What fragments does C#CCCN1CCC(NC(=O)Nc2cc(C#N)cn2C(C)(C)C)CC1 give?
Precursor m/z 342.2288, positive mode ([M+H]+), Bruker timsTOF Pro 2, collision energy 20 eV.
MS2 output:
179.1184 999 C10H15N2O+
342.2300 862 C19H28N5O+
164.1186 142 C9H14N3+
153.1392 64 C9H17N2+
134.0354 54 C6H4N3O+
108.0559 39 C5H6N3+
139.0871 33 C7H11N2O+
136.1126 32 C9H14N+
190.0979 23 C10H12N3O+
Collision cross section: 192.5
